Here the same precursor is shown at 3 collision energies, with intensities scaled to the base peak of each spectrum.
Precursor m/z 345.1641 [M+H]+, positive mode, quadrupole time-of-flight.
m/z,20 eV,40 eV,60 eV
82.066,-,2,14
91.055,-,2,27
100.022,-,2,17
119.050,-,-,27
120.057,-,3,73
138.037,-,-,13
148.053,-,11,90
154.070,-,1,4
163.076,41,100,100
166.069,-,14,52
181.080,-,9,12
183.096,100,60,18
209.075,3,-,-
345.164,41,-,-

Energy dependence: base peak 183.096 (C9H15N2S+) at low CE -> 163.076 (C10H11O2+) at high CE.
FRAGMENTS: 183.096 C9H15N2S+; 181.080 C9H13N2S+; 166.069 C9H12NS+; 163.076 C10H11O2+; 148.053 C9H8O2+; 138.037 C7H8NS+; 120.057 C8H8O+; 119.050 C8H7O+
FORMULA: C19H24N2O2S
SMILES: Cc1cnc(C2CCN(C(=O)c3ccc(C(C)C)cc3O)CC2)s1
